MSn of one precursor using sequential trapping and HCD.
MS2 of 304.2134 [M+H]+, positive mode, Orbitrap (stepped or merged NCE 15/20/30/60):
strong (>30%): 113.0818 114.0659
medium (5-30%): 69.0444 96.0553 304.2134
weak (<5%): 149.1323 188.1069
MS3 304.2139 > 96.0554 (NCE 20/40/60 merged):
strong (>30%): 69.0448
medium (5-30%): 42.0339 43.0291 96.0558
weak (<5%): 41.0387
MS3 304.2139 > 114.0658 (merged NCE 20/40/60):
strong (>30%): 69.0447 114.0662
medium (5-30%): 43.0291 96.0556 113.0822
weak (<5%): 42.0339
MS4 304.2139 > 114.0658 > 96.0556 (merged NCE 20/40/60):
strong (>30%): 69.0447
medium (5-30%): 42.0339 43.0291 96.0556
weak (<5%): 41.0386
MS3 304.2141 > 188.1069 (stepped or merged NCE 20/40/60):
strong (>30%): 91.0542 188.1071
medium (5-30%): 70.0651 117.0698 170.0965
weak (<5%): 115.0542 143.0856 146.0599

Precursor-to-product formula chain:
C16H26N5O+ -(C12H20N2O)-> C4H6N3+
C16H26N5O+ -(C4H12N4)-> C12H14NO+
Provide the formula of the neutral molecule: C16H25N5O. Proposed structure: C1C2CC3CC(C2)C(CNC(=O)NCc2ncn(C)n2)C1C3.
